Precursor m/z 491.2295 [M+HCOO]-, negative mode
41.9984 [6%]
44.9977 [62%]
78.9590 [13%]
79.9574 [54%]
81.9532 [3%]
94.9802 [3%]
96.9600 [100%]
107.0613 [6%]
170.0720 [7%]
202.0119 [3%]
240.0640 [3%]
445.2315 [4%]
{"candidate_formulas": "C26H30N4O3 (-1.1 ppm), C16H39N4O6PS (-3.4 ppm), C20H35ClN4O5 (+3.8 ppm); 66 CHNOPSFCl formulas within 5 ppm", "formula": "C26H30N4O3", "fragments": "170.0720 C10H8N3-, 107.0613 C6H7N2-, 41.9984 CNO-", "diagnostic_ions": "41.9984 = cyanate", "smiles": "COc1ccc(CCNC(=O)C2CCN(c3ccc(-c4ccccc4)nn3)CC2)cc1OC", "instrument": "Orbitrap ID-X, MSn scans merged into one pseudo-MS2", "collision_energy": "stepped or merged NCE 15/20/40/60"}
